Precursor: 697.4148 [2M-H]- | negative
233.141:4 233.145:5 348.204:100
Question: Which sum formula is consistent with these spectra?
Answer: C17H27N5O3
Question: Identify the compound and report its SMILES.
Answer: COCc1n[nH]c(C2CN(CC(=O)N3CCOCC3)CC2C2CC2)n1
Question: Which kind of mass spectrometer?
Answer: Bruker timsTOF Pro 2
Question: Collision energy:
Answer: stepped 20/40/60 eV
Question: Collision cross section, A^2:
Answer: 263.0
